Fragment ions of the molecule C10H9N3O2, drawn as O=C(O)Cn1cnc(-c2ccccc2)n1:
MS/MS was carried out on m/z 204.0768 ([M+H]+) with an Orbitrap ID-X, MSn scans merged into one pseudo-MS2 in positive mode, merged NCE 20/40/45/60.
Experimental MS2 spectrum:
'51.0229','4'
'77.0385','3'
'95.0490','11'
'104.0493','63'
'105.0446','2'
'119.0603','6'
'131.0605','29'
'146.0713','42'
'158.0714','5'
'204.0769','100'
